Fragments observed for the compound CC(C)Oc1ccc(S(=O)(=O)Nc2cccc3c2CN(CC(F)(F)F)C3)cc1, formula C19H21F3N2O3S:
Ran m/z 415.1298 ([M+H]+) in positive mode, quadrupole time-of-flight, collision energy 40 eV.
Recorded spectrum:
Mass	norm. int.
415.132	8
373.084	13
304.102	7
262.054	9
216.087	100
215.080	39
214.073	12
212.108	11
210.092	34
209.085	21
198.092	37
197.084	11
193.089	25
183.077	7
181.075	14
156.996	30
147.092	9
133.077	93
